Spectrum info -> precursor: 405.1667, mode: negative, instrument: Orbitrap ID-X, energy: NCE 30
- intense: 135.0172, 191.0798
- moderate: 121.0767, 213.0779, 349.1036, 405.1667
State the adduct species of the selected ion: [M-H]-
Determine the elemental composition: C19H21F3N6O
Rings/DBs: 11
Structure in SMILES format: Cc1cc(C)n(-c2ccc(NC(=O)c3cnn(C(C)(C)C)c3C(F)(F)F)cn2)n1
